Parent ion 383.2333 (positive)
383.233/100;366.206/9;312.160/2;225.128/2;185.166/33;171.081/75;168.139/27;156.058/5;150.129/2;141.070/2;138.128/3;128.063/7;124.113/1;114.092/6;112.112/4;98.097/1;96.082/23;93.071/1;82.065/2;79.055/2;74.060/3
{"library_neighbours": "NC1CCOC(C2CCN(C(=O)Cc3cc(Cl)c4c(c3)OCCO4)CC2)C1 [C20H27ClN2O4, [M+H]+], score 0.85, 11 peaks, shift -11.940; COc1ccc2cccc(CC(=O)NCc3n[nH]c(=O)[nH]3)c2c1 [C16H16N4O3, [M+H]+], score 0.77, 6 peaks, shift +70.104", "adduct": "[M+H]+", "formula": "C23H30N2O3", "neutral_losses": "H3N (ammonia) to 366.206", "smiles": "COc1ccc2cccc(CC(=O)N3CCC(C4CC(N)CCO4)CC3)c2c1", "instrument": "Bruker timsTOF Pro 2", "collision_energy": "stepped 20/40/60 eV", "ccs": "192.4"}
